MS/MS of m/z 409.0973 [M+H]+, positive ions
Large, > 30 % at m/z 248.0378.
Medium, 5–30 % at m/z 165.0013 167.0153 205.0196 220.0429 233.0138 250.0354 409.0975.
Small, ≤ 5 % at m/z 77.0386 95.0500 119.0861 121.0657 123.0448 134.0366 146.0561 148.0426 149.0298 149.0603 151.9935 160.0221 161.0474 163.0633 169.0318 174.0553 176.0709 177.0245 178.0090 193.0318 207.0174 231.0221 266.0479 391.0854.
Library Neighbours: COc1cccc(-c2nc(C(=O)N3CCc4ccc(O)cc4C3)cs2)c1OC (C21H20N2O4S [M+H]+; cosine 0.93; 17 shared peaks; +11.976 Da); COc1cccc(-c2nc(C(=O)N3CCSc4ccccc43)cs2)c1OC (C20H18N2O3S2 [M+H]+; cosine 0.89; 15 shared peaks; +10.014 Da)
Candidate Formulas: C16H25Cl2F3O2S (-1.0 ppm), C20H16N4O4S (+2.0 ppm), C17H24Cl2FN2O2P (-8.9 ppm), C12H21ClF3N4O4P (-10.0 ppm); 227 CHNOPSFCl formulas within 10 ppm
Formula: C20H16N4O4S
Fragments: 248.0378 C12H10NO3S+, 220.0429 C11H10NO2S+, 123.0448 C7H7O2+, 121.0657 C8H9O+
Groups: amide, methoxy, benzene ring, thiazole
Smiles: c1(OC)c(OC)cccc1-c1nc(C(=O)Nc2cccc(-c3nnco3)c2)cs1
Instrument: Bruker timsTOF Pro 2
Collision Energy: 20/40/60 eV combined
Ccs: 199.2
